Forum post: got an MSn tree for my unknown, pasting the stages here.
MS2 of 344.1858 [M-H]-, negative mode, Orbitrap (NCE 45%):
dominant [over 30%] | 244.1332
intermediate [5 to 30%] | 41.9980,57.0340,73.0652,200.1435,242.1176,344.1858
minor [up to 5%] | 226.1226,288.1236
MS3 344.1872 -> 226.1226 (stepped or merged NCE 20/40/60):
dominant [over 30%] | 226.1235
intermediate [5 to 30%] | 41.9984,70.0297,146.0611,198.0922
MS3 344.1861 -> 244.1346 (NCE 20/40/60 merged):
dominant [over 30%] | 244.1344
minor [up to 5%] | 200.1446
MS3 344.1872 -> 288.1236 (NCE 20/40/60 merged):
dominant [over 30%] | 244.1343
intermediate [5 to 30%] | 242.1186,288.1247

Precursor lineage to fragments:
C20H26NO4- -(C5H10O3)-> C15H16NO-
C20H26NO4- -(C5H8O2)-> C15H18NO2-
C20H26NO4- -(C4H8)-> C16H18NO4-
Q: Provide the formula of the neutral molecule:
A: C20H27NO4
Q: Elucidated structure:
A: CC(C)(C)OC(=O)N1CCC2(CC1)CC(CC(=O)O)c1ccccc12
